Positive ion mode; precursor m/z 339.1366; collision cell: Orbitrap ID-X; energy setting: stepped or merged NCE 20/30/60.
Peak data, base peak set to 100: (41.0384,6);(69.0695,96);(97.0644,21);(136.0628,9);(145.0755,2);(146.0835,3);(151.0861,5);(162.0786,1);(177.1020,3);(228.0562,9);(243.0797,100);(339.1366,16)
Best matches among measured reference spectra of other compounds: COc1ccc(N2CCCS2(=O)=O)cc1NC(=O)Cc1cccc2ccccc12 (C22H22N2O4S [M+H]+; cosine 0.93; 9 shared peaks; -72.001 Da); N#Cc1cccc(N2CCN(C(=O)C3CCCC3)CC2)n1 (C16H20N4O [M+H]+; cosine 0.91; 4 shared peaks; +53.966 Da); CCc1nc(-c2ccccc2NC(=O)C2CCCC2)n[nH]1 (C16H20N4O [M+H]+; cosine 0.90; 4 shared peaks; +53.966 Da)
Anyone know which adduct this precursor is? [M+H]+
Possible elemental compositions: C16H22N2O4S (-2.1 ppm), C16H25ClF2OS (+3.1 ppm), C7H21F3N8S2 (+3.1 ppm), C8H21ClF2N6O4 (+3.7 ppm), C24H18O2 (-4.0 ppm); 34 CHNOPSFCl formulas within 5 ppm
Elemental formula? C16H22N2O4S
MS2 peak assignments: 243.0797 C10H15N2O3S+; 97.0644 C6H9O+; 69.0695 C5H9+
Key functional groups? amide, methoxy, aniline nitrogen, sulfonamide, benzene ring
Propose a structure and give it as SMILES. COc1ccc(N2CCCS2(=O)=O)cc1NC(=O)C1CCCC1
